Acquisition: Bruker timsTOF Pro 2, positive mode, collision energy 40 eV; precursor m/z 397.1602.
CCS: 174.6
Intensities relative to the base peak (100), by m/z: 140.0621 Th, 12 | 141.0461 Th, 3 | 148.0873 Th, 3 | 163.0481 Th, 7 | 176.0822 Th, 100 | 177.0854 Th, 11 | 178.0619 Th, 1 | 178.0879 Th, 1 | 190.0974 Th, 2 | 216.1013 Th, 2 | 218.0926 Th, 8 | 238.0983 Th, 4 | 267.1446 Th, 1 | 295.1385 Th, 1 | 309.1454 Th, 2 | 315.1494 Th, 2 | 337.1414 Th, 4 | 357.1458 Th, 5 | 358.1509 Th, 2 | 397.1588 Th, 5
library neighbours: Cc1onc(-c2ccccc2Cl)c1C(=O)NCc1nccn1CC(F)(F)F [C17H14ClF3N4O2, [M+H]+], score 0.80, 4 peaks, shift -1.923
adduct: [M+H]+
formula: C17H19F3N6O2
fragments: 357.1458 C17H18FN6O2+; 218.0926 C11H12N3O2+; 176.0822 C9H10N3O+; 163.0481 C6H6F3N2+; 140.0621 C6H7FN3+
smiles: Cc1nc2cc(O)nn2c(C)c1CCC(=O)NCc1c(C(F)(F)F)cnn1C
